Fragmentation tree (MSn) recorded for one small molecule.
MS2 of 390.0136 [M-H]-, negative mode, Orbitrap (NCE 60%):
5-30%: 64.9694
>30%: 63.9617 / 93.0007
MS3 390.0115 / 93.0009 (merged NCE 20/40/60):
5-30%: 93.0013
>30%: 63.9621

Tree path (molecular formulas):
C14H11ClF2N3O4S-, minus C12H6ClF2N3O2 gives C2H5O2S-
Write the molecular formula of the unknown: C14H12ClF2N3O4S
Predicted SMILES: c1cc(OC(F)F)ccc1NC(=O)c1nc(S(=O)(=O)CC)ncc1Cl
